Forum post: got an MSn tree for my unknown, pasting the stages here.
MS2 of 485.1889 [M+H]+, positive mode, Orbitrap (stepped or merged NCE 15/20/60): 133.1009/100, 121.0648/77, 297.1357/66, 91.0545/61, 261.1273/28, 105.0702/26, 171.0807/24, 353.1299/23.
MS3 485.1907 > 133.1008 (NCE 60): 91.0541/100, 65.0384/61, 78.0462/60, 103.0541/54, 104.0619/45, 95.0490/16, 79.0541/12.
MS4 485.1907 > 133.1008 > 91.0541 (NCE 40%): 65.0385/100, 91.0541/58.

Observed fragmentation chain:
C25H32ClF2O5+ -(C15H19ClF2O5)-> C10H13+ -(C3H6)-> C7H7+
{"formula": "C25H31ClF2O5", "class": "Lipids and lipid-like molecules > Steroids and steroid derivatives > Pregnane steroids", "name": "Halobetasol propionate", "smiles": "CC1CC2C3CC(F)C4=CC(=O)C=CC4(C)C3(F)C(O)CC2(C)C1(OC(=O)CC)C(=O)CCl"}
